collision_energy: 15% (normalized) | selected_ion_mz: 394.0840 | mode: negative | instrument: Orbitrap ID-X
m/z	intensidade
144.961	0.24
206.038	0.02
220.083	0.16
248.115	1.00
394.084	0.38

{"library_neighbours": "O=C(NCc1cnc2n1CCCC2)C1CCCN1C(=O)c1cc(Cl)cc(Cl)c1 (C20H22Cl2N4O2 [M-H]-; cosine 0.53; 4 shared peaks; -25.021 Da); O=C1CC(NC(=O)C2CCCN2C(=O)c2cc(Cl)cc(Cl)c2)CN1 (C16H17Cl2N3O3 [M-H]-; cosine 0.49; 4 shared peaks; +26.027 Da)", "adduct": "[M-H]-", "formula": "C17H19Cl2N5O2", "smiles": "Cc1nnc(CNC(=O)C2CCCN2C(=O)c2cc(Cl)ccc2Cl)n1C", "name": "1-(2,5-dichlorobenzoyl)-N-[(4,5-dimethyl-4H-1,2,4-triazol-3-yl)methyl]pyrrolidine-2-carboxamide"}
